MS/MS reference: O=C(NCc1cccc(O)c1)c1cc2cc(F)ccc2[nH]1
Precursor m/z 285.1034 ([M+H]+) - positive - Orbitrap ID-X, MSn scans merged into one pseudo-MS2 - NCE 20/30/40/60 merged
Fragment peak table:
strong (>30%): 77.0384 [C6H5+] 95.0490 [C6H7O+] 107.0489 [C7H7O+]
medium (5-30%): 51.0229 55.0178 79.0540 [C6H7+] 105.0446 107.0290 109.0446 [C7H6F+] 136.0556 [C8H7FN+] 162.0348 [C9H5FNO+] 285.1037 [C16H14FN2O2+]
weak (<5%): 53.0385 57.0134 83.0290 134.0399 [C8H5FN+] 148.0555 242.0977
